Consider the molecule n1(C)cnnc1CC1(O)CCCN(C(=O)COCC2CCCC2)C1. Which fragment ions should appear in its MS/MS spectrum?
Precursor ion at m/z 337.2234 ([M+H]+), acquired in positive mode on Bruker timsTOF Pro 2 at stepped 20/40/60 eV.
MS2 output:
pico 337.224 intens. 100
pico 179.130 intens. 27
pico 96.081 intens. 17
pico 255.146 intens. 12
pico 237.135 intens. 9
pico 191.130 intens. 9
pico 197.141 intens. 9
pico 98.072 intens. 7
pico 319.214 intens. 6
pico 150.103 intens. 6
pico 209.141 intens. 5
pico 162.103 intens. 5
Collision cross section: 183.1
